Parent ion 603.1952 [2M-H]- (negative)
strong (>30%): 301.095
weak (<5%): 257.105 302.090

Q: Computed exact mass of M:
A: 302.1015
Q: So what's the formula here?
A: C14H14N4O4
Q: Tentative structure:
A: c1cc(-n2ccnn2)ccc1C(=O)N1CCOC(C(=O)O)C1
Q: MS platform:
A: Bruker timsTOF Pro 2
Q: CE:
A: 20/40/60 eV combined
Q: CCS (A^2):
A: 235.2
